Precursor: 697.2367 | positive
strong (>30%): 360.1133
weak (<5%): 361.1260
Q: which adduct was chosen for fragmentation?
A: [2M+Na]+
Q: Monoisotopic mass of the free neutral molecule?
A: 337.1238
Q: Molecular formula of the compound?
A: C16H17F2N3O3
Q: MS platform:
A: Bruker timsTOF Pro 2
Q: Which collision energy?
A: 40 eV
Q: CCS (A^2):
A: 260.8
